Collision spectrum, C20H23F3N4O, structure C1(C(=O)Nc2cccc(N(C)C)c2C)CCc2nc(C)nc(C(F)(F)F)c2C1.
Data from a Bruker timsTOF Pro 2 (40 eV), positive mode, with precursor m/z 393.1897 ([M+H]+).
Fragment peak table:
[121.090,10]|[136.100,49]|[151.124,20]|[163.087,9]|[215.080,100]|[378.168,22]|[393.192,27]
